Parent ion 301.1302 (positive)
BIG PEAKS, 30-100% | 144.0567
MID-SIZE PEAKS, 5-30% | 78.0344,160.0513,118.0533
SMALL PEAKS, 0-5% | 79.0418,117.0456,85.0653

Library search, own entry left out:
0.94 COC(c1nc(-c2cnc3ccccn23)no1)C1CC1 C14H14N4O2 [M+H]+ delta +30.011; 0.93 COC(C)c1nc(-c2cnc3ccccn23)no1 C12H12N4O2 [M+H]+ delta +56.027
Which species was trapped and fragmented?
[M+H]+
Formula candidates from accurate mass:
C10H19F3N4OS (-0.8 ppm), C9H22Cl2N6O (-1.0 ppm), C15H16N4O3 (+2.3 ppm), C13H13FN8 (-6.0 ppm), C11H22ClFN2O4 (-7.6 ppm); 37 CHNOPSFCl formulas within 10 ppm
Empirical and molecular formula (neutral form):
C15H16N4O3
Fragmentation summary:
118.0533 C7H6N2+, 117.0456 C7H5N2+
2D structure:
COC1(c2nc(-c3cnc4ccccn34)no2)CCOCC1
Library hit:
3-{imidazo[1,2-a]pyridin-3-yl}-5-(4-methoxyoxan-4-yl)-1,2,4-oxadiazole
Instrument:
Bruker timsTOF Pro 2
Which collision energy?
60 eV
CCS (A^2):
173.8
